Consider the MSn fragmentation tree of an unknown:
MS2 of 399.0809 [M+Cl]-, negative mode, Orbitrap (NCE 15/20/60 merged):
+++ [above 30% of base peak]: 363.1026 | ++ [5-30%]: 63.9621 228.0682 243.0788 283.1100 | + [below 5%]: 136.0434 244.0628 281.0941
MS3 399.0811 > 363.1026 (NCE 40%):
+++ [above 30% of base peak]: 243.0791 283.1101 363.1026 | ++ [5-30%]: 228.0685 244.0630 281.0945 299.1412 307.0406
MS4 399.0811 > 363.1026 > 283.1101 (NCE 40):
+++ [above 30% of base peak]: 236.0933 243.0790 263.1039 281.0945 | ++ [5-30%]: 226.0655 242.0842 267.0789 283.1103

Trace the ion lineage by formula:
C15H17ClFN6O2S- -(ClH)-> C15H16FN6O2S-
Formula	C15H17FN6O2S
Class	Pyridines and derivatives / Bipyridines and oligopyridines
Smiles	c1ncc(-c2cc(F)c3nc(N)nn3c2)cc1S(=O)(=O)NC(C)(C)C
